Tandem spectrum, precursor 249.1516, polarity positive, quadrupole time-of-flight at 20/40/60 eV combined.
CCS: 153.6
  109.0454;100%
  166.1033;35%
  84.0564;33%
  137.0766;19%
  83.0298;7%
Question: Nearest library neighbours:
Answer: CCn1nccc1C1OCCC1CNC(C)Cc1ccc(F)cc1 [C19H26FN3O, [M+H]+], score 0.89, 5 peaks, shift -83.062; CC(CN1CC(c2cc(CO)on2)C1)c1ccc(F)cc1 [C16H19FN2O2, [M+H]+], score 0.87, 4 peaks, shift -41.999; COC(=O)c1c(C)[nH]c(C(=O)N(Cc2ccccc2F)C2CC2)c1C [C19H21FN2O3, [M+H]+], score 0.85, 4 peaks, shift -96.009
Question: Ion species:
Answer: [M+H]+
Question: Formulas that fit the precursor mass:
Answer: C10H18F2N4O (-2.2 ppm), C13H17FN4 (+2.4 ppm), C12H21FO4 (+7.8 ppm), C8H20N6OS (+9.6 ppm); 6 CHNOPSFCl formulas within 10 ppm
Question: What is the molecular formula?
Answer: C13H17FN4
Question: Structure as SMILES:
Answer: CC(Cc1ccccc1F)NCc1ncnn1C
Question: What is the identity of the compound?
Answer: [1-(2-fluorophenyl)propan-2-yl][(1-methyl-1H-1,2,4-triazol-5-yl)methyl]amine
